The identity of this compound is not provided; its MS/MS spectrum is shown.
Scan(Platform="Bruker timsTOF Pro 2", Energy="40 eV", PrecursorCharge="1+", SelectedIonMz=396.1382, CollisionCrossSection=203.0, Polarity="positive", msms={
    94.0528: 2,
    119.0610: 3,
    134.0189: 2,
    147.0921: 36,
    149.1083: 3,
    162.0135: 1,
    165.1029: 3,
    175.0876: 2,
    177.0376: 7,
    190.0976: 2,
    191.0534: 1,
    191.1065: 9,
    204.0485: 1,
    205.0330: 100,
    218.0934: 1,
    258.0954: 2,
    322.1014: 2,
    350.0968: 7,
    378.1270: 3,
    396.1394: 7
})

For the [M+H]+ case the neutral comes to 396.1382 - 1.0073 = 395.1309 Da.
Got 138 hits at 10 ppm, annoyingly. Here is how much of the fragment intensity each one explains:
C14H21N9OS2 -0.3 ppm, 100%
C21H21N3O3S +1.4 ppm, 100%
C13H17N9O6 +1.9 ppm, 100%
While C21H21N3O3S and C13H17N9O6 explain an equal share of the peaks, the assignment goes to C21H21N3O3S (+1.4 ppm, RDBE 13).
Observed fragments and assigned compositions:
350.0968 C19H16N3O2S+, loss of C2H6O
205.0330 C11H9O2S+, loss of C10H13N3O
177.0376 C10H9OS+, loss of C11H13N3O2
149.1083 C9H13N2+, loss of C12H9NO3S
147.0921 C9H11N2+, loss of C12H11NO3S
Interpreted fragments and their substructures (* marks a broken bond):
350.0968 *c1ccc2sc(C(=O)NC3CCCN(c4cccnc4)C3=O)c(*)c2c1
205.0330 *C(=O)c1sc2ccc(OC)cc2c1C
177.0376 *c1sc2ccc(OC)cc2c1C
On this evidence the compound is 5-methoxy-3-methyl-N-[2-oxo-1-(pyridin-3-yl)piperidin-3-yl]-1-benzothiophene-2-carboxamide (C21H21N3O3S), SMILES COc1ccc2sc(C(=O)NC3CCCN(c4cccnc4)C3=O)c(C)c2c1.
